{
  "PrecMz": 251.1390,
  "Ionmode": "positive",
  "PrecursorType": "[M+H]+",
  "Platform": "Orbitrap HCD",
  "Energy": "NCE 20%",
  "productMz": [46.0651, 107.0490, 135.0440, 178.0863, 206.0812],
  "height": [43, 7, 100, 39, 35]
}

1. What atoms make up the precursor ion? C13H19N2O3+
2. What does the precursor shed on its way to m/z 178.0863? C3H7NO
3. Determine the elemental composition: C13H18N2O3
4. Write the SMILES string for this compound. CC(NC(=O)c1ccoc1C1CC1)C(=O)N(C)C
